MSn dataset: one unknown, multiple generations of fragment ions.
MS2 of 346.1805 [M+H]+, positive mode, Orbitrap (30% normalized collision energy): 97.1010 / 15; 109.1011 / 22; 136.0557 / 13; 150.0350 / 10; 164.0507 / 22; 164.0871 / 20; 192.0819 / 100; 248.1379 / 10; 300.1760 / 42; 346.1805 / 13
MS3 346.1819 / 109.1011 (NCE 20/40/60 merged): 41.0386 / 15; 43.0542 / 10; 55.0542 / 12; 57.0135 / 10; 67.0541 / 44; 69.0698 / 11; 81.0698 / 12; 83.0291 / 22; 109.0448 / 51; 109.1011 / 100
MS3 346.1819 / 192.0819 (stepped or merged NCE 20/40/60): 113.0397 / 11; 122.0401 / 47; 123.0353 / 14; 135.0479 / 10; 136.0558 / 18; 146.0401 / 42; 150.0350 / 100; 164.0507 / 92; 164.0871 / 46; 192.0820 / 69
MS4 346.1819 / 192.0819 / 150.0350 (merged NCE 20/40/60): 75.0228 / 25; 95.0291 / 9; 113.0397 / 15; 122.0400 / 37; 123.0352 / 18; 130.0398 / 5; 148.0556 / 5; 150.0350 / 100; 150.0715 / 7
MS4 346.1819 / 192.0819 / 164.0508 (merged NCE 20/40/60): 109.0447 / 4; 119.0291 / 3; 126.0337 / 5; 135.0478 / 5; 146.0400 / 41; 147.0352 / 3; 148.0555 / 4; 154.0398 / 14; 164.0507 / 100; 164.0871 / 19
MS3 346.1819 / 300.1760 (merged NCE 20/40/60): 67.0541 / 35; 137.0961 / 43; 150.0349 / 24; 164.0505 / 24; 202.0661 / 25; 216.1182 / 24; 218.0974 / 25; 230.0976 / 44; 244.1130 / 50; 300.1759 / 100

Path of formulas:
C20H25FNO3+, minus C12H12FNO3 gives C8H13+
C20H25FNO3+, minus C9H14O2 gives C11H11FNO+, minus C3H6 gives C8H5FNO+
C20H25FNO3+, minus C9H14O2 gives C11H11FNO+, minus C2H4 gives C9H7FNO+
C20H25FNO3+, minus CH2O2 gives C19H23FNO+
Q: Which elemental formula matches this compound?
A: C20H24FNO3
Q: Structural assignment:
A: CC1CCc2cc(F)ccc2N1C(=O)C12CCC(C)(C(=O)O1)C2(C)C
